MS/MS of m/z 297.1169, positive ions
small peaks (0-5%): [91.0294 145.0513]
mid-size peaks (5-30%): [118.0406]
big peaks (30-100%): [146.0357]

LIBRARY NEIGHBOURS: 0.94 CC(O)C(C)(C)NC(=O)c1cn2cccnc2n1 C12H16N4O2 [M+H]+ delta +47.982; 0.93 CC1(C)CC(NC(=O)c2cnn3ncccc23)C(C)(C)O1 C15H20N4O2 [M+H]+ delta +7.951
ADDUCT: [M+H]+
FORMULA: C13H14F2N4O2
PRECURSOR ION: C13H15F2N4O2+
NAME: rac-N-[(1R,2S)-3,3-difluoro-2-hydroxycyclohexyl]pyrazolo[1,5-a]pyrimidine-3-carboxamide
SMILES: O=C(NC1CCCC(F)(F)C1O)c1cnn2cccnc12
INSTRUMENT: Bruker timsTOF Pro 2
COLLISION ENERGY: 40 eV
CCS: 160.3
